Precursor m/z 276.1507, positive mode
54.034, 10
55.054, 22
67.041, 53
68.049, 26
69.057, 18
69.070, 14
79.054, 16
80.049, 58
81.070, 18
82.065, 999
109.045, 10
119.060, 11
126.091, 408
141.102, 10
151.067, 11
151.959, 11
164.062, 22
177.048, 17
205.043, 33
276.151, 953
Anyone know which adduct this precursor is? [M+H]+. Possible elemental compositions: C15H18FN3O (+0.1 ppm), C17H22ClN (-2.4 ppm), C12H19F2N3O2 (-4.0 ppm); 6 CHNOPSFCl formulas within 5 ppm. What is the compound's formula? C15H18FN3O. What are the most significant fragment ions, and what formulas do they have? 82.065 C5H8N+, 67.041 C4H5N+. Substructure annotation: secondary amine, benzene ring, pyrrolidine, aryl fluoride. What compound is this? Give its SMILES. Cc1ccc(-c2noc(CCC3CCNC3)n2)cc1F. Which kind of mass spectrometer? Orbitrap ID-X, MSn scans merged into one pseudo-MS2. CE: stepped or merged NCE 15/20/30/40/60.
